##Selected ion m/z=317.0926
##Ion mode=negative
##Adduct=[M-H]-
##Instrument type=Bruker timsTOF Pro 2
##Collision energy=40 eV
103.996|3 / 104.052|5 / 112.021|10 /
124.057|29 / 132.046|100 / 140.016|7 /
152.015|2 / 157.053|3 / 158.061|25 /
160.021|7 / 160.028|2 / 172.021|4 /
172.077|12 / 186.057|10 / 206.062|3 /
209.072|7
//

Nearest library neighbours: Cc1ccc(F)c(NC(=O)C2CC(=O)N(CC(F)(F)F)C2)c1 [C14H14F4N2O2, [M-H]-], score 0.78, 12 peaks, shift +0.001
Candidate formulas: C11H15F5N2O3 (-1.3 ppm), C14H14F4N2O2 (+2.3 ppm), C9H15FN8O2S (-7.5 ppm); 69 CHNOPSFCl formulas within 10 ppm
What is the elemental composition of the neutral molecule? C14H14F4N2O2
Formula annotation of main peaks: 209.072 C13H9N2O-; 186.057 C11H8NO2-; 172.077 C11H10NO-; 160.021 C6H4F2NO2-; 158.061 C10H8NO-; 132.046 C8H6NO-; 124.057 C7H7FN-; 112.021 C5H3FNO-
Detected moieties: amide, lactam, benzene ring, trifluoromethyl, aryl fluoride
Structure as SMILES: Cc1ccc(NC(=O)C2CC(=O)N(CC(F)(F)F)C2)c(F)c1
